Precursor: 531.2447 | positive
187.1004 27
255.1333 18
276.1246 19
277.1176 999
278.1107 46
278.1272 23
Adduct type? [2M+Na]+. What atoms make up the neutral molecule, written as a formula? C13H14N6. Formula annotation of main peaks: 277.1176 C13H14N6Na+. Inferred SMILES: CCc1nnc2n1CCN(c1ccc(C#N)cn1)C2. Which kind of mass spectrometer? Bruker timsTOF Pro 2. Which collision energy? 20/40 eV combined.
